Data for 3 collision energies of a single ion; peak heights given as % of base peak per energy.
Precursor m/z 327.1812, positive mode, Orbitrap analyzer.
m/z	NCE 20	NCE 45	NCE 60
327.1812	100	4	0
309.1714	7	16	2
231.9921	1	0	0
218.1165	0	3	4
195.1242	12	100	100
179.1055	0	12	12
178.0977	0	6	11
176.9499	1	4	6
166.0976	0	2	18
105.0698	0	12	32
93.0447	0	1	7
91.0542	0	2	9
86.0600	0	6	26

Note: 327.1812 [C18H23N4O2+] is the top peak at low CE, replaced by 195.1242 [C9H15N4O+] once the energy is high.
How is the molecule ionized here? [M+H]+
Which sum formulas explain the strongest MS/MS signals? 309.1714 C18H21N4O+, 195.1242 C9H15N4O+, 178.0977 C9H12N3O+, 166.0976 C8H12N3O+, 105.0698 C8H9+, 86.0600 C4H8NO+
Which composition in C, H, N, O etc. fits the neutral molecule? C18H22N4O2
What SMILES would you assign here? O=C(CCc1ccccc1)NCc1nccc(N2CCOCC2)n1
